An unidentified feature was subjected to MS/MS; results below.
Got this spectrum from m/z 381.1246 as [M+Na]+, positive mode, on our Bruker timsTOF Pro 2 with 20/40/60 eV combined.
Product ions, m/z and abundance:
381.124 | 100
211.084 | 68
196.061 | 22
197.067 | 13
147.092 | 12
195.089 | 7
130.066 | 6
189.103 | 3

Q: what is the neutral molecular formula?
C19H22N2O3S
Connectivity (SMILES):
N(C(C)=O)c1cccc2c1N(S(=O)(=O)c1ccc(CC)cc1)CCC2
